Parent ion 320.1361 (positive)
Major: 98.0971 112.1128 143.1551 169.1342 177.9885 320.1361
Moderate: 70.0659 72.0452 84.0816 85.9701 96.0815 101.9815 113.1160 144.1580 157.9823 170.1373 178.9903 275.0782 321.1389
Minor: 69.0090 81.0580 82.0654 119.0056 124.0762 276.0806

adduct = [M+H]+
formula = C12H19F2N5OS
groups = tertiary amine; urea
smiles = CN(CC1(N(C)C)CCC1)C(=O)Nc1nnc(C(F)F)s1
name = 1-[5-(difluoromethyl)-1,3,4-thiadiazol-2-yl]-3-{[1-(dimethylamino)cyclobutyl]methyl}-3-methylurea
instrument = Bruker timsTOF Pro 2
collision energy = 20/40/60 eV combined
ccs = 172.5
